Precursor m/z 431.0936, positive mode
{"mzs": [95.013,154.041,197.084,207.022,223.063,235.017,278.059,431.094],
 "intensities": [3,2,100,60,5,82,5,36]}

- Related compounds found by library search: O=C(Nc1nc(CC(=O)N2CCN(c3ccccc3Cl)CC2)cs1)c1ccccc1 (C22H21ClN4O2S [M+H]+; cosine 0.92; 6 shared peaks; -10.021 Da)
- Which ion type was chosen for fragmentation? [M+H]+
- Monoisotopic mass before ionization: 430.0866
- Determine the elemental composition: C20H19ClN4O3S
- For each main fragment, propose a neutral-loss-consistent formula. 278.059 C12H12N3O3S+; 235.017 C10H7N2O3S+; 223.063 C11H12ClN2O+; 207.022 C9H7N2O2S+; 197.084 C10H14ClN2+
- Anyone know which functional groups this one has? amide; aniline nitrogen; benzene ring; piperazine; furan; thiazole; aryl chloride
- What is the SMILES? O=C(Nc1nc(CC(=O)N2CCN(c3cccc(Cl)c3)CC2)cs1)c1ccco1
- Instrument: Orbitrap ID-X
- CE: NCE 30
